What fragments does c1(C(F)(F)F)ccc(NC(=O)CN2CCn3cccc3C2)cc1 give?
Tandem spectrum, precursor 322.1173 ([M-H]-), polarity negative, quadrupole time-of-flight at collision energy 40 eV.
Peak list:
large	160.037 [C7H5F3N-]
medium	200.033 [C9H5F3NO-] / 243.076 [C11H10F3N2O-] / 322.118 [C16H15F3N3O-]
small	140.031 [C7H4F2N-] / 186.017 [C8H3F3NO-] / 217.059 [C9H8F3N2O-]
Ion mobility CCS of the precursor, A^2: 175.7
